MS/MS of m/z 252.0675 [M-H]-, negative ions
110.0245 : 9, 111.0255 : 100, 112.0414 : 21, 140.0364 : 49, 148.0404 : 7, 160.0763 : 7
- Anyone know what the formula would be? C12H12FNO4
- Formula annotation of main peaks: 160.0763 C10H10NO-; 148.0404 C8H6NO2-; 111.0255 C6H4FO-; 110.0245 C5H4NO2-
- What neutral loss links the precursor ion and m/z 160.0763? C2HFO3
- Structure, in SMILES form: O=C(COc1ccccc1F)NC1(C(=O)O)CC1
- Which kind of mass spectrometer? Bruker timsTOF Pro 2
- CE: 20 eV
- Collision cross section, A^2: 240.4
